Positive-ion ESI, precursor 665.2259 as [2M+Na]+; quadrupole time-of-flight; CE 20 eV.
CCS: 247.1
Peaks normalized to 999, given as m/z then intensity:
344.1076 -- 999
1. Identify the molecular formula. C17H17F2NO3
2. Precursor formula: C34H34F4N2NaO6+
